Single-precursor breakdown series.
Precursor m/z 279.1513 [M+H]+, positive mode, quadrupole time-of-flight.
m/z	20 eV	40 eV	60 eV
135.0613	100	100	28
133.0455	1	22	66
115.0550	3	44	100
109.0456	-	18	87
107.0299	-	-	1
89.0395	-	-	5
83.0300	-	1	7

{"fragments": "135.0613 C9H8F+; 133.0455 C9H6F+; 109.0456 C7H6F+", "formula": "C15H19FN2O2", "smiles": "CC1OCCN(CC=Cc2ccc(F)cc2)C1C(N)=O"}
